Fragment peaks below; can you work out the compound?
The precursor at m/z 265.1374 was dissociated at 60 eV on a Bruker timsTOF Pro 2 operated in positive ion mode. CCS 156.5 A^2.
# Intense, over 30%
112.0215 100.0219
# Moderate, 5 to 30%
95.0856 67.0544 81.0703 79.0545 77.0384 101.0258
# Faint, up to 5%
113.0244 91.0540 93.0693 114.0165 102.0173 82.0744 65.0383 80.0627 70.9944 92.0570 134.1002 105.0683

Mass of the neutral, [M+H-H2O]+ basis: 265.1374 + 17.0033 = 282.1407 Da
Candidates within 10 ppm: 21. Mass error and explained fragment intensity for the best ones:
C14H22N2O2S +1.7 ppm, 97%
C11H23FN2O3S -2.3 ppm, 90%
C11H20F2N2O4 +5.6 ppm, 91%
C7H19FN8OS +7.2 ppm, 97%
Candidate C14H22N2O2S preferred (+1.7 ppm, RDBE 5); candidates such as C7H19FN8OS achieve the same coverage only with more heteroatom kinds.
Formulas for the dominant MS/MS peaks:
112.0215 C5H6NS+, loss of C9H15NO
100.0219 C4H6NS+, loss of C10H15NO
95.0856 C7H11+, loss of C7H10N2OS
81.0703 C6H9+, loss of C8H12N2OS
67.0544 C5H7+, loss of C9H14N2OS
The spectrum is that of 2-[(1S,2R)-2-hydroxycyclohexyl]-N-methyl-N-[2-(1,3-thiazol-2-yl)ethyl]acetamide, C14H22N2O2S, SMILES CN(CCc1nccs1)C(=O)CC1CCCCC1O.
